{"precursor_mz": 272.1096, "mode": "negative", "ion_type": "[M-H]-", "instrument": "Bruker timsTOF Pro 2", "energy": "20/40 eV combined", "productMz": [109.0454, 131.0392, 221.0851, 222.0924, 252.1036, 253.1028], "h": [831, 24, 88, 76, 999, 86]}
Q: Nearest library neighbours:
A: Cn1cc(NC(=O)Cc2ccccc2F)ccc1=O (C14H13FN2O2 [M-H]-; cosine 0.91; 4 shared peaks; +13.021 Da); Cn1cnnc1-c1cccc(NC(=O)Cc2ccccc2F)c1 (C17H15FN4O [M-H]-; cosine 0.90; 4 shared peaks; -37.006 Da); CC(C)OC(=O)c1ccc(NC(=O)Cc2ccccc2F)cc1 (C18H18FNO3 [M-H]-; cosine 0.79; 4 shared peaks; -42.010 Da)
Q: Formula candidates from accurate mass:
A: C16H16FNO2 (+1.4 ppm), C11H16F5NO (+6.1 ppm), C8H15N7O4 (-6.1 ppm), C10H18F3NO4 (-7.0 ppm), C10H21ClFNO4 (+9.4 ppm); 21 CHNOPSFCl formulas within 10 ppm
Q: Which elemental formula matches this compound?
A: C16H16FNO2
Q: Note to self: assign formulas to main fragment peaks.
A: 252.1036 C16H14NO2-; 222.0924 C15H12NO-; 221.0851 C15H11NO-; 109.0454 C7H6F-
Q: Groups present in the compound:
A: amide, methoxy, benzene ring, aryl fluoride
Q: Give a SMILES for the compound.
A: COCc1cccc(NC(=O)Cc2ccccc2F)c1
